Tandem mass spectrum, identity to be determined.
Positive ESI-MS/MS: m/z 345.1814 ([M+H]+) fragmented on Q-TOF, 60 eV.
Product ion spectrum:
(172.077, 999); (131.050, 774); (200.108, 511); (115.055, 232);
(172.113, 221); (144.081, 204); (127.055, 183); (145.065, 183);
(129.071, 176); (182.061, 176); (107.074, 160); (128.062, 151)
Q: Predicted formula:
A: C19H24N2O4
Q: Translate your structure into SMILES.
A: COC1COCC1NC(=O)N1CCCC2(C=Cc3ccccc3O2)C1
